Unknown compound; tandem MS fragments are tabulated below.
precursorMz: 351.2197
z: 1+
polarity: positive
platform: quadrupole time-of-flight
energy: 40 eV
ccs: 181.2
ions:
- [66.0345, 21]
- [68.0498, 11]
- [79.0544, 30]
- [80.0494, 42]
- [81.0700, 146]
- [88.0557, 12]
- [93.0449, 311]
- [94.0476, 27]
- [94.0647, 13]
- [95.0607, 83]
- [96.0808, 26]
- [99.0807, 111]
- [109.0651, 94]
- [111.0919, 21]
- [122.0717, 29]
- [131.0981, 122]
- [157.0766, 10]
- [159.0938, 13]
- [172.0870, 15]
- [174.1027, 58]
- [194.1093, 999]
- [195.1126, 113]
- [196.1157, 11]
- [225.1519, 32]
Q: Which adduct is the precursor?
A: [M+H]+
Q: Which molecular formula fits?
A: C18H27FN4O2
Q: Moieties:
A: amide, alcohol, tertiary amine, pyrrolidine, pyrimidine
Q: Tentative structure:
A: CN(CC1CC(F)CN1Cc1cncnc1)C(=O)C1(O)CCCCC1
